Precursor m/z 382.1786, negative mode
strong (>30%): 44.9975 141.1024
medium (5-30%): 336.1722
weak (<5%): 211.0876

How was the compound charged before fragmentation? [M+HCOO]-
What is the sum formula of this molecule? C17H24FN3O3
Annotated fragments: 336.1722 C17H23FN3O3-
Molecular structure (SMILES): CCOc1ccc(CNC(=O)N2CCCC(C(=O)NC)C2)cc1F
Instrument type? Orbitrap ID-X
Collision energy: NCE 20%
